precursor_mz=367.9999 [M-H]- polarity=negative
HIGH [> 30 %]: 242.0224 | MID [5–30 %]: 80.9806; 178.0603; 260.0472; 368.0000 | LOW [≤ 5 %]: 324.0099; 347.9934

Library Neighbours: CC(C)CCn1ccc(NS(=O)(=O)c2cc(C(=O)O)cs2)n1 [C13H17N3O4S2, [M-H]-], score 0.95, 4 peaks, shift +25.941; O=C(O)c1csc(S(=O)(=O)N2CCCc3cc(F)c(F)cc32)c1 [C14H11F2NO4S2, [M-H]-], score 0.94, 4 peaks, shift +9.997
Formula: C11H10F3N3O4S2
Fragments: 178.0603 C6H7F3N3-; 80.9806 C4HS-
Smiles: Cc1cc(NS(=O)(=O)c2cc(C(=O)O)cs2)nn1CC(F)(F)F
Instrument: Bruker timsTOF Pro 2
Collision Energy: 20 eV
Ccs: 164.9
